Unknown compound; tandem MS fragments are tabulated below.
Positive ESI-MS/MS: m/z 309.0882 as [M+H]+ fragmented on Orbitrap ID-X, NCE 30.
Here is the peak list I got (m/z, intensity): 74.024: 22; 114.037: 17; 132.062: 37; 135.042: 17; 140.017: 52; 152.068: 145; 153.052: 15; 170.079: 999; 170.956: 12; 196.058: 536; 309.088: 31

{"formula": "C12H15F3N2O2S", "smiles": "Cc1cscc1NC(=O)N1CCC(O)(C(F)(F)F)CC1"}
